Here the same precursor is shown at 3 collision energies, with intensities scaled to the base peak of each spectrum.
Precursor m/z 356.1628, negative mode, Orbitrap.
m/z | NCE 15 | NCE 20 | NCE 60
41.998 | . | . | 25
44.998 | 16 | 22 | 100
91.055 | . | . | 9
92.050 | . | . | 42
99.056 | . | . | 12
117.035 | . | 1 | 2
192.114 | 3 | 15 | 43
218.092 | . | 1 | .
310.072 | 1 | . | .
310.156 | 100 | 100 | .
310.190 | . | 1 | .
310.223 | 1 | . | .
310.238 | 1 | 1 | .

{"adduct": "[M+HCOO]-", "fragments": "310.156 C18H20N3O2-; 192.114 C10H14N3O-; 99.056 C4H7N2O-; 92.050 C6H6N-; 41.998 CNO-", "formula": "C18H21N3O2", "smiles": "Cc1ccc(C(=O)NCCCNC(=O)Cc2ccccc2)cn1"}
